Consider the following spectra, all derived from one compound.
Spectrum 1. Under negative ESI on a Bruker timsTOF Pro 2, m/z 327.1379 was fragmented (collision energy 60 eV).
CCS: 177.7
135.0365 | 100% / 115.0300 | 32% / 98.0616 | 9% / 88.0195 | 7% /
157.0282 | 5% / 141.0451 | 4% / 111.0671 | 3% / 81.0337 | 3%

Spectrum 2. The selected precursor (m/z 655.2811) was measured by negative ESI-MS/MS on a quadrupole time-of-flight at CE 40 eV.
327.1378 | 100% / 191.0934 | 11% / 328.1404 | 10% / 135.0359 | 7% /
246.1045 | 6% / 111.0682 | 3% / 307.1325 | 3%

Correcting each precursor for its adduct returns 328.1452 from 327.1379 as [M-H]-, 328.1442 from 655.2811 as [2M-H]-.
What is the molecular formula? C16H17FN6O. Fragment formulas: from the [M-H]- precursor, 141.0451 C9H5N2-, 135.0365 C7H4FN2-, 115.0300 C7H3N2-, 98.0616 C5H8NO-, 88.0195 C6H2N-. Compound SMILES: n1nc[nH]c1CN(C)C(=O)C1CCN(c2ccc(C#N)cc2F)C1.
